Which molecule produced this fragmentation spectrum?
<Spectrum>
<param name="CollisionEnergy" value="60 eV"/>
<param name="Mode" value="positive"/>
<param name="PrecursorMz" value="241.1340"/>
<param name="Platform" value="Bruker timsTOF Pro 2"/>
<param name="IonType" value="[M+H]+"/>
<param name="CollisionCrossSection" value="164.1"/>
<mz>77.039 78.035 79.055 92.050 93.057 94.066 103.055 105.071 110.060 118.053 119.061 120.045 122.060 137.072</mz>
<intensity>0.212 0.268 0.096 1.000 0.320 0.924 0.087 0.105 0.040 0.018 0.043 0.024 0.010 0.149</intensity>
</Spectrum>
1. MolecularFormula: C15H16N2O
2. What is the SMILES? Cc1ccc(C(=O)NC(C)c2ccccc2)cn1
